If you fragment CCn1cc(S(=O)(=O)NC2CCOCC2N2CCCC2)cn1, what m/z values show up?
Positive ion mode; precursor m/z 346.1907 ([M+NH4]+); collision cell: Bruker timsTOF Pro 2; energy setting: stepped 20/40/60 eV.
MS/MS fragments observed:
mz = np.array([68.0133, 96.0447, 138.0553, 209.1400, 318.1572, 346.1880])
intensity = np.array([41, 48, 47, 4, 2, 100])
Collision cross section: 183.8
